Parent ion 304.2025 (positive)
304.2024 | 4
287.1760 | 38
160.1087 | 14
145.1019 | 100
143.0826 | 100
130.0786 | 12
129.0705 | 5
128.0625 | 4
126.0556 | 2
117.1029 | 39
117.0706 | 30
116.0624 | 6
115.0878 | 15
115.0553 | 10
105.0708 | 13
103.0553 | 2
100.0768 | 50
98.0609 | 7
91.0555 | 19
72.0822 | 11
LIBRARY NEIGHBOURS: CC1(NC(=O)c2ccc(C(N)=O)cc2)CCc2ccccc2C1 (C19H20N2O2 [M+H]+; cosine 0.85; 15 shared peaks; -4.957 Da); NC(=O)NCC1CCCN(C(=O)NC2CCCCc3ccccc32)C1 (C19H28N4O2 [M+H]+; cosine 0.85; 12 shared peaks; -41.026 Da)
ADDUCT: [M+H]+
NEUTRAL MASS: 303.1947
FORMULA: C17H25N3O2
FRAGMENTS: 287.1760 C17H23N2O2+, 145.1019 C11H13+, 143.0826 C6H11N2O2+, 117.1029 C5H13N2O+, 100.0768 C5H10NO+
NEUTRAL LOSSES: H3N (ammonia) to 287.1760
DIAGNOSTIC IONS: 91.0555 = benzyl/tropylium
NAME: 2,2-dimethyl-3-[({6,7,8,9-tetrahydro-5H-benzo[7]annulen-5-yl}carbamoyl)amino]propanamide
SMILES: CC(C)(CNC(=O)NC1CCCCc2ccccc21)C(N)=O
INSTRUMENT: Bruker timsTOF Pro 2
COLLISION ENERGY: stepped 20/40/60 eV
CCS: 171.9
